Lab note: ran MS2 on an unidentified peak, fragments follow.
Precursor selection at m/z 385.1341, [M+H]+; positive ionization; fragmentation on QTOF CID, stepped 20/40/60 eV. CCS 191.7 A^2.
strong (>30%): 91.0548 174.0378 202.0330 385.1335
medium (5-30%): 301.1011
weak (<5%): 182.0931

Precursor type [M+H]+; M(neutral) = 385.1341 - 1.0073 = 384.1268 Da.
Neutral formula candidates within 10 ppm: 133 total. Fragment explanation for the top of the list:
C16H21FN4O4S +0.2 ppm, 100%
C17H25N2O4PS -1.1 ppm, 100%
C12H20N10OS2 +1.4 ppm, 100%
C17H14F2N8O +2.5 ppm, 100%
C19H20N4O3S +3.2 ppm, 100%
NOTE: C19H20N4O3S and C12H20N10OS2 tie on coverage -> reporting C19H20N4O3S (+3.2 ppm, RDBE 12)
Observed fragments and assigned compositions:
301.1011 C16H17N2O2S+, loss of C3H4N2O
202.0330 C11H8NOS+, loss of C8H13N3O2
174.0378 C10H8NS+, loss of C9H13N3O3
91.0548 C7H7+, loss of C12H14N4O3S; benzyl/tropylium
The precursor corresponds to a C19H20N4O3S species with structure COC1CC(c2nnc(C)o2)N(C(=O)c2cnc(Cc3ccccc3)s2)C1.
